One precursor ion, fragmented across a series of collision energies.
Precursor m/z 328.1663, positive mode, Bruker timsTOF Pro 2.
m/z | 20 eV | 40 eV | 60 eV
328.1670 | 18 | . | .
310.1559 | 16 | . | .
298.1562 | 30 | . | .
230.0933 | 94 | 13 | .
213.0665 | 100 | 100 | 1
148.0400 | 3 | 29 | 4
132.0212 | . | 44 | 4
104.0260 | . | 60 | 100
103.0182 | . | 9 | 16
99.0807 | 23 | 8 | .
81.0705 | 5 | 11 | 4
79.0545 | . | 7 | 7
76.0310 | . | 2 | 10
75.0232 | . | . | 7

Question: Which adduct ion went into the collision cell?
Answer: [M+H]+
Question: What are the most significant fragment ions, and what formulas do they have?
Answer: 310.1559 C18H20N3O2+, 298.1562 C17H20N3O2+, 230.0933 C12H12N3O2+, 213.0665 C12H9N2O2+, 103.0182 C7H3O+, 99.0807 C6H11O+, 81.0705 C6H9+, 76.0310 C6H4+
Question: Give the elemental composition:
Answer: C18H21N3O3
Question: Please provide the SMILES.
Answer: O=C(NCC1(CCO)CC1)c1ccc(-c2nc(C3CC3)no2)cc1
